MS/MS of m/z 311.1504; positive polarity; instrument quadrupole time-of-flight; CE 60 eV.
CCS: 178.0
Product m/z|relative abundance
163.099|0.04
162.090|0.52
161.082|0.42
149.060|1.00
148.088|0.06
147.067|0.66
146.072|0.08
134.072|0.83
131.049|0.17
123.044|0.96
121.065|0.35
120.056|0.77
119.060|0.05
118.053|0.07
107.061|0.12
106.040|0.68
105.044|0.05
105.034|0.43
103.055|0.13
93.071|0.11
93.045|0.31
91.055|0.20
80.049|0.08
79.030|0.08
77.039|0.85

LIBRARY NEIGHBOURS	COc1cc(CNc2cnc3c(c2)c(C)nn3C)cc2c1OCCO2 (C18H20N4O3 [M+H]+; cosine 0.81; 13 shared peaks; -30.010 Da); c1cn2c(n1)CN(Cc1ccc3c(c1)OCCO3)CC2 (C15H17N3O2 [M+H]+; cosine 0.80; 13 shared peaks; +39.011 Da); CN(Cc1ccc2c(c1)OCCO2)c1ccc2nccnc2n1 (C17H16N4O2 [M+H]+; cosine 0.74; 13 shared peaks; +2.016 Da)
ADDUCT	[M+H]+
NEUTRAL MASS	310.1430
FORMULA	C17H18N4O2
DIAGNOSTIC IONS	91.055 = benzyl/tropylium, 77.039 = phenyl
SMILES	Cc1nn(C)c2ncc(NCc3ccc4c(c3)OCCO4)cc12
NAME	N-[(2,3-dihydro-1,4-benzodioxin-6-yl)methyl]-1,3-dimethyl-1H-pyrazolo[3,4-b]pyridin-5-amine
